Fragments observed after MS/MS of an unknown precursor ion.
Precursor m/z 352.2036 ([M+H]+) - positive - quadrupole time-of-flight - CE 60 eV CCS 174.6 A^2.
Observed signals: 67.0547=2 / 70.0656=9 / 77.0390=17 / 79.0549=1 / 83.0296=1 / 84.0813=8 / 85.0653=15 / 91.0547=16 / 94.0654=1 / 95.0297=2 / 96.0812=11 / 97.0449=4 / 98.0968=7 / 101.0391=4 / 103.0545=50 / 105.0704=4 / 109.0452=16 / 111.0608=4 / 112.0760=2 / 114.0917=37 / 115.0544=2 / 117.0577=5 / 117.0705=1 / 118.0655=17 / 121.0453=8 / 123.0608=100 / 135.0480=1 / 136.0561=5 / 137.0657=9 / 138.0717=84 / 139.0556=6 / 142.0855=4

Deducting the [M+H]+ adduct from the precursor gives 352.2036 - 1.0073 = 351.1963 Da.
Accurate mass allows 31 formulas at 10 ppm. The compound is C18H26FN3O3 (+1.4 ppm, 7 rings plus double bonds).
Diagnostic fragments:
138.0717 C8H9FN+, loss of C10H18N2O3
123.0608 C8H8F+, loss of C10H19N3O3
118.0655 C8H8N+, loss of C10H19FN2O3
114.0917 C6H12NO+, loss of C12H15FN2O2
103.0545 C8H7+, loss of C10H20FN3O3
Fragments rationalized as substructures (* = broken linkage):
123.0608 *Cc1ccc(F)c(C*)c1
Formula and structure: C18H26FN3O3; CN(C)Cc1cc(CNC(=O)CN2CCCCC(O)C2=O)ccc1F
